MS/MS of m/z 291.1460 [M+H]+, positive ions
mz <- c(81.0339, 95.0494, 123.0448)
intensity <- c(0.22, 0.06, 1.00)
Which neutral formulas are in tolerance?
C11H19FN4O4 (-1.1 ppm), C12H23N2O4P (-2.8 ppm), C14H18N4O3 (+2.9 ppm), C12H20F2N4S (+3.6 ppm), C12H15FN8 (-5.7 ppm); 19 CHNOPSFCl formulas within 10 ppm
Composition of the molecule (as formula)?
C14H18N4O3
Structure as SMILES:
C(C1CN(C(=O)c2cc(C)oc2C)CCO1)n1ccnn1
Instrument:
Bruker timsTOF Pro 2
Which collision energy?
60 eV
Collision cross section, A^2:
164.4
